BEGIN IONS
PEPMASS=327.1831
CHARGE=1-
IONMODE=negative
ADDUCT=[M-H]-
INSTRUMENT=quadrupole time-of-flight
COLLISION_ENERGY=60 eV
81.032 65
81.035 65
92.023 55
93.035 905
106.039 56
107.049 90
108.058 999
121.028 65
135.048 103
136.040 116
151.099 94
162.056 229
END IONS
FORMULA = C18H24N4O2
RDBE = 9
GROUPS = amide, aniline nitrogen, benzene ring, piperazine, imidazole
SMILES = CC(CC)Oc1ccccc1C(=O)N1CCN(c2ncc[nH]2)CC1
